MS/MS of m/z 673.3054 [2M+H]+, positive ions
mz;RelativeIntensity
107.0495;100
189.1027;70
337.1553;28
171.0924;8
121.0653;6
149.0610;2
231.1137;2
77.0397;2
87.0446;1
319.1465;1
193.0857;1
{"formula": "C20H20N2O3", "rdbe": "12", "smiles": "N#Cc1cccc(C2CN(C(=O)CCc3ccc(O)cc3)CCO2)c1", "instrument": "Bruker timsTOF Pro 2", "collision_energy": "60 eV", "ccs": "248.1"}
